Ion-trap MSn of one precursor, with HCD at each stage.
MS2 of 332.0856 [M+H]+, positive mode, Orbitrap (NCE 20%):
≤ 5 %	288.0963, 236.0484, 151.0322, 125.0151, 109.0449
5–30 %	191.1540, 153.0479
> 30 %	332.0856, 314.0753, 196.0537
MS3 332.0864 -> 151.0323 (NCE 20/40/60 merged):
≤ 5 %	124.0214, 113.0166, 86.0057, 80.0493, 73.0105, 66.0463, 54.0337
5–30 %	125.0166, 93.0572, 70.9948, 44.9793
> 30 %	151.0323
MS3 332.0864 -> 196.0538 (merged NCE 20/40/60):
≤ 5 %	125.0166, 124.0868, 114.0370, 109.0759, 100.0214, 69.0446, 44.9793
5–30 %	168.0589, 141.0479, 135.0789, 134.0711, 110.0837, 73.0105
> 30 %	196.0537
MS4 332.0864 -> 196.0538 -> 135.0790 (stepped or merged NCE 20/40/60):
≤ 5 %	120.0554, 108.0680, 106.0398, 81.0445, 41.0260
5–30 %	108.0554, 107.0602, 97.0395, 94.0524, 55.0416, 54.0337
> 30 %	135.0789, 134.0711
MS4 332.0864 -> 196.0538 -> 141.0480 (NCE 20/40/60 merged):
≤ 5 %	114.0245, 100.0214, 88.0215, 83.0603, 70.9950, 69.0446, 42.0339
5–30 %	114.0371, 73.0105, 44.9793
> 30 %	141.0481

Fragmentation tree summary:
C16H15FN3O2S+ -(C9H8FNO2)-> C7H7N2S+
C16H15FN3O2S+ -(C8H5FO)-> C8H10N3OS+ -(C2HNO)-> C6H9N2S+
Determine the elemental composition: C16H14FN3O2S
Translate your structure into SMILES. Cc1nc2scc(C)n2c(=O)c1NC(=O)Cc1ccc(F)cc1
